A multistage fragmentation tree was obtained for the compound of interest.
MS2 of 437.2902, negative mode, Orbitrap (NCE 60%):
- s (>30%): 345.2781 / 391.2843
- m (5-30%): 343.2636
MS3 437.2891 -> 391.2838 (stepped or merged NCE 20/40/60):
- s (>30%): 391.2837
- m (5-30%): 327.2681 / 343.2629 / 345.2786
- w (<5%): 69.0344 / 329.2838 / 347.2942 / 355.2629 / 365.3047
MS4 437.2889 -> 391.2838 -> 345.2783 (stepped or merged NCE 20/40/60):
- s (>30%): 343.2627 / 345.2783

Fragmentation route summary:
C25H41O6- -(CH2O2)-> C24H39O4- -(CH2O2)-> C23H37O2-
Question: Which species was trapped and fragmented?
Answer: [M+HCOO]-
Question: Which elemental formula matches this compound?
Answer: C24H40O4
Question: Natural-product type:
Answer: Terpenoids; Steroids
Question: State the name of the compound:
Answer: Deoxycholic acid
Question: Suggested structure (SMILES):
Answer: CC(CCC(=O)O)C1CCC2C3CCC4CC(O)CCC4(C)C3CC(O)C12C
Question: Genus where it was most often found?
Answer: Homo
